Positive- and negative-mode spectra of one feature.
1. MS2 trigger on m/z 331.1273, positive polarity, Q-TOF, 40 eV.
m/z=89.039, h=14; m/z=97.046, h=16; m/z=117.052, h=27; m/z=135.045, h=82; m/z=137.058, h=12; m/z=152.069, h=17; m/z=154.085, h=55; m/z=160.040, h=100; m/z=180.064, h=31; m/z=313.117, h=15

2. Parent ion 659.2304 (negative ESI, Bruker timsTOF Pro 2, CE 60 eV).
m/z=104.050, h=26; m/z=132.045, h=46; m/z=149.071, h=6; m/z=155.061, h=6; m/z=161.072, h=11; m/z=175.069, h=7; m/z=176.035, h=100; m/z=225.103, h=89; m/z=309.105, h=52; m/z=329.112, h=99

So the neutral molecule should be 330.1200 from 331.1273 as [M+H]+, 330.1188 from 659.2304 as [2M-H]-.
Formula: C15H17F3N2O3
Fragments: from the [2M-H]- precursor, 329.112 C15H16F3N2O3-, 225.103 C14H13N2O-, 176.035 C9H6NO3-, 132.045 C8H6NO-, 104.050 C7H6N-
Smiles: O=C(O)c1cccc(CNC(=O)N2CCCC(C(F)(F)F)C2)c1
